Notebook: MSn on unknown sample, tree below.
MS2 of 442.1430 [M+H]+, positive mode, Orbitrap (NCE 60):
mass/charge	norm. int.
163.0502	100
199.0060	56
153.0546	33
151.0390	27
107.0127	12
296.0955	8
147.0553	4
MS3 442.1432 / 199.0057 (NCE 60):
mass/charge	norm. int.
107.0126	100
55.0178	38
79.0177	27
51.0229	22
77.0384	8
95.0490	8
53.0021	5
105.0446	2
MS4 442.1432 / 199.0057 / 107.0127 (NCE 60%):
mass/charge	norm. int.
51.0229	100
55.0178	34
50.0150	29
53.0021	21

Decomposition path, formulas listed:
C22H24N3O5S+, minus C14H17N3O gives C8H7O4S+, minus C2H4O2S gives C6H3O2+
1. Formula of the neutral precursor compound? C22H23N3O5S
2. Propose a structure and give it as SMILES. O=c1c2ccccc2ncn1CC1CCN(S(=O)(=O)c2ccc3c(c2)OCCO3)CC1
